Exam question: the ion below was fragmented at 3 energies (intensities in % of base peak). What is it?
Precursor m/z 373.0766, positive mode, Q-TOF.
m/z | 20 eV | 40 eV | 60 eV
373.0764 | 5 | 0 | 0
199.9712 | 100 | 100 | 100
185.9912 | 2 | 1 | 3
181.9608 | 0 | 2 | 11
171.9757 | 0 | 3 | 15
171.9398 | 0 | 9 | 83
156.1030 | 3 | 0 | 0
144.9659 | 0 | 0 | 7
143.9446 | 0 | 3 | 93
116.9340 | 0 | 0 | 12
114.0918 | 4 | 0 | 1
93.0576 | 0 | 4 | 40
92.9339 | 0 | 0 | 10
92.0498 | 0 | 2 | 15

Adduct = [M+H]+
Formula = C15H21BrN2O4
Smiles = CCn1cc(Br)cc1C(=O)N(CCC(=O)O)C1CCOCC1
